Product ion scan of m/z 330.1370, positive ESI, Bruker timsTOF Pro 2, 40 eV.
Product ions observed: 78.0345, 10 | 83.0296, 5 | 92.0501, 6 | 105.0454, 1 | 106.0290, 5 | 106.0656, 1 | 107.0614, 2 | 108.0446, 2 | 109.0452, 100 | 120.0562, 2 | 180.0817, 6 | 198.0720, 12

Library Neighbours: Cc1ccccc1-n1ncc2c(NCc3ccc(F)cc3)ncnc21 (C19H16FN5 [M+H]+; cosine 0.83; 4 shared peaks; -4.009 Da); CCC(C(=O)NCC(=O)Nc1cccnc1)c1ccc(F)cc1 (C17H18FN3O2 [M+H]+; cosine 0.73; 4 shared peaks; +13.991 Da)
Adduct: [M+H]+
Candidate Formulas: C10H22Cl2FN7 (-0.2 ppm), C16H16FN5O2 (+2.8 ppm), C11H19N7O3S (+8.2 ppm), C21H16FN3 (-9.4 ppm), C10H21ClFN5O4 (+9.5 ppm); 45 CHNOPSFCl formulas within 10 ppm
Formula: C16H16FN5O2
Precursor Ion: C16H17FN5O2+
Diagnostic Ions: 109.0452 = fluorobenzyl
Groups: alcohol, benzene ring, pyridine, aryl fluoride
Smiles: OC(COCc1ccccc1F)Cn1nnnc1-c1ccccn1
Name: 1-[(2-fluorophenyl)methoxy]-3-[5-(pyridin-2-yl)-1H-1,2,3,4-tetrazol-1-yl]propan-2-ol
